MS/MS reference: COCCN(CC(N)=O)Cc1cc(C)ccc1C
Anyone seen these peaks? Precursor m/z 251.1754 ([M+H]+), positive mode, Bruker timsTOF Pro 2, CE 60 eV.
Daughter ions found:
MZ  INTENSITY  Ion
65.039  8
77.039  43  C6H5+
79.054  12
91.055  100  C7H7+
93.070  7  C7H9+
102.046  3  C8H6+
103.055  26  C8H7+
104.062  32  C8H8+
115.054  14  C9H7+
117.070  20  C9H9+
119.086  43  C9H11+
CCS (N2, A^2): 156.9
